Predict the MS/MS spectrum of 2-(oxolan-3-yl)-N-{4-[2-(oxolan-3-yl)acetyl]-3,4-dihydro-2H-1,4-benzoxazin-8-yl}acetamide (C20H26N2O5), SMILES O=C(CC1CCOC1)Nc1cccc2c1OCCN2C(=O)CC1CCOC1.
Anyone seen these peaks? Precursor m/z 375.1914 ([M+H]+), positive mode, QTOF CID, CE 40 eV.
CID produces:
**big peaks, over 30%** 151.0869 [C8H11N2O+], 263.1381 [C14H19N2O3+]
**mid-size peaks, 5 to 30%** 69.0340 [C4H5O+], 177.0668 [C9H9N2O2+]
**small peaks, up to 5%** 245.1290 [C14H17N2O2+], 113.0614 [C6H9O2+]
CCS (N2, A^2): 184.1
